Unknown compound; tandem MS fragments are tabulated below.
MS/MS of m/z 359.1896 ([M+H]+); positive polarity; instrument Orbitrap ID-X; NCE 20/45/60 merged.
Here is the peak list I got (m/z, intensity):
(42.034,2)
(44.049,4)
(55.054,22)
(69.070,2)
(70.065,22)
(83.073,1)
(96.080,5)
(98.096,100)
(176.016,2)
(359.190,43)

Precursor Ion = C19H27N4OS+
Formula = C19H26N4OS
Rdbe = 9
Smiles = Cc1nc2ccc(C(=O)NC3CCN(C4CCN(C)CC4)C3)cc2s1
